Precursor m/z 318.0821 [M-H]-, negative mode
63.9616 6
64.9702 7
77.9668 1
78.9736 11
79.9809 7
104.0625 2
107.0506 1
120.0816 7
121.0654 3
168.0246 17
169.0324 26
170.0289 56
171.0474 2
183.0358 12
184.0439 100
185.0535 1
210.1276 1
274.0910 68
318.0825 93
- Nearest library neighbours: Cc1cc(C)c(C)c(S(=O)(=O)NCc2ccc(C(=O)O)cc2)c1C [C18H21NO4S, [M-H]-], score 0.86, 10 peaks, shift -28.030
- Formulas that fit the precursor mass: C8H22ClN5O2S2 (-3.0 ppm), C16H17NO4S (+4.8 ppm), C9H20ClFN3O4P (+9.3 ppm), C9H14FN7O3S (+9.7 ppm); 56 CHNOPSFCl formulas within 10 ppm
- Best-fit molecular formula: C16H17NO4S
- Write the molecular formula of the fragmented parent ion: C16H16NO4S-
- Annotated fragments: 274.0910 C15H16NO2S-; 184.0439 C8H10NO2S-; 183.0358 C8H9NO2S-; 170.0289 C7H8NO2S-; 169.0324 C8H9O2S-; 168.0246 C8H8O2S-; 78.9736 HNO2S-; 64.9702 HO2S-
- Double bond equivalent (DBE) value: 9
- Functional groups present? carboxylic acid, sulfonamide, benzene ring
- Structure, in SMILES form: Cc1ccc(C)c(S(=O)(=O)NCc2ccc(C(=O)O)cc2)c1
- Exam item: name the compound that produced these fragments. 4-[(2,5-dimethylbenzenesulfonamido)methyl]benzoic acid
- Instrument: Bruker timsTOF Pro 2
- CE: 20/40/60 eV combined
- Collision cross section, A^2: 172.3
